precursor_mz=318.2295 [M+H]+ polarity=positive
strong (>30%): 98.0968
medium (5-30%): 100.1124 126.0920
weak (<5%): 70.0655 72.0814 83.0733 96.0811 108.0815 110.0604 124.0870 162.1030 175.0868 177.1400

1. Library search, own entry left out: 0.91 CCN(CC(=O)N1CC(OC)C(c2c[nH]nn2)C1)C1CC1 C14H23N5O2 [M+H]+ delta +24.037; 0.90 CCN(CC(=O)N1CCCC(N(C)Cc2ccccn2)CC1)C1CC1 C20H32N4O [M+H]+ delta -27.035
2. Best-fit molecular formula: C17H27N5O
3. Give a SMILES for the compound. CCN(CC(=O)N1CCC(N(C)Cc2ncccn2)C1)C1CC1
4. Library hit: 2-[cyclopropyl(ethyl)amino]-1-(3-{methyl[(pyrimidin-2-yl)methyl]amino}pyrrolidin-1-yl)ethan-1-one
5. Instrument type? Bruker timsTOF Pro 2
6. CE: 40 eV
7. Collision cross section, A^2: 178.5
